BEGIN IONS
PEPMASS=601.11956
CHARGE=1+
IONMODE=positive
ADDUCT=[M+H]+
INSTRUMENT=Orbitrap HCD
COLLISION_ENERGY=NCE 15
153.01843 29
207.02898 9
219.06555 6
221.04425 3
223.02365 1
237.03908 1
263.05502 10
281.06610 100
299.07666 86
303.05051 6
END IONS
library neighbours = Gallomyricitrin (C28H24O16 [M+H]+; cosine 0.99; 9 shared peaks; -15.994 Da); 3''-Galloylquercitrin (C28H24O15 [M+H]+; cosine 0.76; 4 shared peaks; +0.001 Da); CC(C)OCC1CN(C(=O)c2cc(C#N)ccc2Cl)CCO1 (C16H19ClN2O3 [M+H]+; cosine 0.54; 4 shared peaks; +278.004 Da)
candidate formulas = C28H24O15 (+1.3 ppm), C36H22FO6P (-2.5 ppm), C24H27F6N2O3PS2 (+3.0 ppm); 523 CHNOPSFCl formulas within 5 ppm
formula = C28H24O15
fragments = 299.07666 C13H15O8+; 281.06610 C13H13O7+; 263.05502 C13H11O6+; 207.02898 C10H7O5+; 153.01843 C7H5O4+
np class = Shikimates and Phenylpropanoids / Flavonoids / Flavonols
smiles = CC1OC(Oc2c(-c3ccc(O)c(O)c3)oc3cc(O)cc(O)c3c2=O)C(OC(=O)c2cc(O)c(O)c(O)c2)C(O)C1O
name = 2''-O-Galloylquercitrin
main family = Polygonaceae
